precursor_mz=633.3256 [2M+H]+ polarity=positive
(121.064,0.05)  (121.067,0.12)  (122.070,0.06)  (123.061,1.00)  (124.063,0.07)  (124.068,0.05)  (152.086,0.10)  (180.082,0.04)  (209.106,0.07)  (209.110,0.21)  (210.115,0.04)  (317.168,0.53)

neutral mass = 316.1587
formula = C18H21FN2O2
fragments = 180.082 C10H11FNO+; 152.086 C9H11FN+; 123.061 C8H8F+; 121.064 C8H9O+
groups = methoxy, urea, benzene ring, aryl fluoride
smiles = C(C)(c1ccc(F)cc1)N(C)C(=O)NCc1ccc(OC)cc1
instrument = Bruker timsTOF Pro 2
collision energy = 40 eV
ccs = 250.1
